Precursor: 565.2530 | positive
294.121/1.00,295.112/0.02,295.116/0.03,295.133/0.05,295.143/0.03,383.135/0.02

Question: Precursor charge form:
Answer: [2M+Na]+
Question: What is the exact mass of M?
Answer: 271.1321
Question: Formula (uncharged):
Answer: C15H17N3O2
Question: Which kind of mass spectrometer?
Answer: Bruker timsTOF Pro 2
Question: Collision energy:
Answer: stepped 20/40/60 eV
Question: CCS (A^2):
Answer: 230.4
